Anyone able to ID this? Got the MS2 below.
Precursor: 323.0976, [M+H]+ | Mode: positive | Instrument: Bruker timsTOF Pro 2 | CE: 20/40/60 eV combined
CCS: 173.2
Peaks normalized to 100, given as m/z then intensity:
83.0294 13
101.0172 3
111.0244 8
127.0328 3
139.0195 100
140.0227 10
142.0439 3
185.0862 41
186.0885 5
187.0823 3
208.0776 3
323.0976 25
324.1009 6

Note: [M+H]+ assumed; M = 323.0976 - 1.0073 = 322.0903 Da.
Searched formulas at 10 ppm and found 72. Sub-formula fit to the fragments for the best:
C14H21ClFO3P +0.7 ppm, 95%
C14H15FN4O2S +1.1 ppm, 97%
C12H17F2N2O4P +2.9 ppm, 97%
C12H20FN2O3PS -4.1 ppm, 97%
C11H13F3N4O4 +4.5 ppm, 97%
Tie-break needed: C14H15FN4O2S = C11H13F3N4O4 on fragment coverage. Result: C14H15FN4O2S (+1.1 ppm, RDBE 9).
Main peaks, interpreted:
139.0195 C7H4FO2+, loss of C7H12N4S
111.0244 C6H4FO+, loss of C8H12N4OS
83.0294 C5H4F+, loss of C9H12N4O2S
Bond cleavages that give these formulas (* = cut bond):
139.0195 *C(=O)c1ccc(O)cc1F
111.0244 *c1ccc(O)cc1F
Structure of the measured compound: 3-fluoro-4-[4-(3-methyl-1,2,4-thiadiazol-5-yl)piperazine-1-carbonyl]phenol, C14H15FN4O2S, c1(F)cc(O)ccc1C(=O)N1CCN(c2nc(C)ns2)CC1.
